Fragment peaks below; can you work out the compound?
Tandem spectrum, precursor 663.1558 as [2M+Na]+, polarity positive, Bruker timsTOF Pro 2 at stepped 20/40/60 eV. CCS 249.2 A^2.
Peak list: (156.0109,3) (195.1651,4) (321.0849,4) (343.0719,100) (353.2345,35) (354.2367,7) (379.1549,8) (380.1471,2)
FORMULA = C15H16N2O4S
RDBE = 9
GROUPS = carboxylic acid, amide, methoxy, benzene ring, thiazole
SMILES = CC(NC(=O)c1ccc(C)cc1OC)c1ncc(C(=O)O)s1
